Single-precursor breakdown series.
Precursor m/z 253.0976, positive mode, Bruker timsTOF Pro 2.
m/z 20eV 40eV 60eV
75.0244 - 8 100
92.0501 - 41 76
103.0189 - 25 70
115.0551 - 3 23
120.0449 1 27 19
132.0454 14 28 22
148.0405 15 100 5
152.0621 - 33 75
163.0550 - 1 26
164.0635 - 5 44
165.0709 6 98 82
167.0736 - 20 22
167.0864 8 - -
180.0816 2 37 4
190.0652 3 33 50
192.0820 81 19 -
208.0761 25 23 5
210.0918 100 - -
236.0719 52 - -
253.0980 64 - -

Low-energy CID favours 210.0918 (C14H12NO+), whereas high-energy CID favours 75.0244 (C6H3+).
Ionization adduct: [M+H-CH3OH]+. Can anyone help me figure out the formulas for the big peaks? 236.0719 C15H10NO2+; 210.0918 C14H12NO+; 208.0761 C14H10NO+; 192.0820 C14H10N+; 190.0652 C14H8N+; 180.0816 C13H10N+; 167.0736 C12H9N+; 148.0405 C8H6NO2+. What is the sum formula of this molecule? C16H16N2O3. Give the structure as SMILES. C(OC)c1cccc(NC(=O)c2cccc(C(N)=O)c2)c1. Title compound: N1-[3-(methoxymethyl)phenyl]benzene-1,3-dicarboxamide.
